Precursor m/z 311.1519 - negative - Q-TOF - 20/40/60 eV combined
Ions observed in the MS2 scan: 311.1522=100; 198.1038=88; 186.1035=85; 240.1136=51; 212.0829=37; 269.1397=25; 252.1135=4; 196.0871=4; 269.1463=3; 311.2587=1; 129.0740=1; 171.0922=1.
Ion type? [M-H]-. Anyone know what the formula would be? C17H20N4O2. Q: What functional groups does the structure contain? amide; benzene ring; pyrazole. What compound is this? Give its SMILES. CC(=O)N1CC(C(=O)Nc2cc(-c3cc(C)cc(C)c3)n[nH]2)C1. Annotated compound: 1-acetyl-N-[3-(3,5-dimethylphenyl)-1H-pyrazol-5-yl]azetidine-3-carboxamide.
